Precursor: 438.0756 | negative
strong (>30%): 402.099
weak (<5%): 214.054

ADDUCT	[M+Cl]-
CANDIDATE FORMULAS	C19H14ClN9 (+0.3 ppm), C16H23ClN3O5P (-0.5 ppm), C18H20F3NO4S (-0.8 ppm), C22H12F3N5 (+4.3 ppm); 86 CHNOPSFCl formulas within 5 ppm
FORMULA	C18H20F3NO4S
SMILES	c1c(S(=O)(=O)NCC(O)c2ccc(C(F)(F)F)cc2)ccc(OCC)c1C
INSTRUMENT	Orbitrap ID-X
COLLISION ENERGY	20% (normalized)
